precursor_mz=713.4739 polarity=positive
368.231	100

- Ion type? [2M+Na]+
- Formula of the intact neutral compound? C20H31N3O2
- Fragment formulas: 368.231 C20H31N3NaO2+
- Instrument: Bruker timsTOF Pro 2
- CE: 20 eV
- CCS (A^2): 261.5
